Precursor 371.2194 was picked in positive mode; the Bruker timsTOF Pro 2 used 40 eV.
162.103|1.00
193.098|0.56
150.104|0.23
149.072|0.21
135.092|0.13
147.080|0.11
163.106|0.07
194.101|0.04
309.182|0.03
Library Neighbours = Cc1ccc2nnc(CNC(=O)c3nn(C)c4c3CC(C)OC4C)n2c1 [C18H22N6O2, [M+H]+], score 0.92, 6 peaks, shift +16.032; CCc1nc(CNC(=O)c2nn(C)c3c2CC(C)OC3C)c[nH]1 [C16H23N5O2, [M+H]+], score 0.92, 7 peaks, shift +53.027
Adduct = [M+H]+
Formula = C19H26N6O2
Fragments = 193.098 C10H13N2O2+; 162.103 C9H12N3+; 150.104 C8H12N3+; 149.072 C8H9N2O+; 135.092 C8H11N2+
Smiles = CC1Cc2c(C(=O)N3CCc4nc(N(C)C)ncc4C3)nn(C)c2C(C)O1
